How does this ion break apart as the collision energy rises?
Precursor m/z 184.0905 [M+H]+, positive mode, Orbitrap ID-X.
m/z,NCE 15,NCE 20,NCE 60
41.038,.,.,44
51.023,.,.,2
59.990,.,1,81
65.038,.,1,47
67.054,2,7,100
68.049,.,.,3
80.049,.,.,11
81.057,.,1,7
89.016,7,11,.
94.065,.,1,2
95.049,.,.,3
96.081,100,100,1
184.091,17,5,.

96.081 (C6H10N+) dominates at low energy and 67.054 (C5H7+) at high energy.
Product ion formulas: 96.081 C6H10N+; 89.016 C2H5N2S+; 80.049 C5H6N+; 67.054 C5H7+; 65.038 C5H5+; 59.990 CH2NS+; 41.038 C3H5+
So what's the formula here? C8H13N3S
Propose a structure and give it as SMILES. C#CC(C)(C)N1CNC(=S)NC1
